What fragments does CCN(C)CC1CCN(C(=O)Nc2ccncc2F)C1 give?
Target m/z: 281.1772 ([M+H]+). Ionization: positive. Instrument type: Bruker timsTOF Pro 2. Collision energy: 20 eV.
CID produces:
strong (>30%): 143.155 [C8H19N2+] 169.134 [C9H17N2O+] 281.178 [C14H22FN4O+]
medium (5-30%): 72.082 [C4H10N+] 139.031 [C6H4FN2O+] 222.105 [C11H13FN3O+]
weak (<5%): 84.082 [C5H10N+]
